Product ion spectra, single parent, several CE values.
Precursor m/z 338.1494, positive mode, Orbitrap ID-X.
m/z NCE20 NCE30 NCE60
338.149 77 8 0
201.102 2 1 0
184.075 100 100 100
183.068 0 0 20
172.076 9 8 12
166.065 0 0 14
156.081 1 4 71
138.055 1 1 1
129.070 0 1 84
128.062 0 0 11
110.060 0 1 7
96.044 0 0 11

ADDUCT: [M+H]+
FORMULA: C19H19N3O3
NAME: 2-(3,5-DIMETHYL-1,2-OXAZOL-4-YL)-N-[(2-PHENOXYPYRIDIN-3-YL)METHYL]ACETAMIDE
SMILES: N(Cc1cccnc1Oc1ccccc1)C(=O)Cc1c(C)noc1C
